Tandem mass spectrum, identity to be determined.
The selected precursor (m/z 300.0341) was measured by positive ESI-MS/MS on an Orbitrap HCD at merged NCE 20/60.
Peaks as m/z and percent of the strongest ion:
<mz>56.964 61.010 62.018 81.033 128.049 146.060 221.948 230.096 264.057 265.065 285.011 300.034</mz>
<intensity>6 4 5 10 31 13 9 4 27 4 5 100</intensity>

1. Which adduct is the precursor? [M+H-H2O]+
2. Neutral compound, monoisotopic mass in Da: 317.0374
3. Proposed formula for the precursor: C17H12Cl2N+
4. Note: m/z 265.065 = C17H12ClN+
5. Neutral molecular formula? C17H13Cl2NO
6. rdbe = 11
7. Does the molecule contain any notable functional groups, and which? alcohol; benzene ring; pyridine; aryl chloride
8. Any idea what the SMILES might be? OC(Cc1ccc2ccccc2n1)c1ccc(Cl)c(Cl)c1
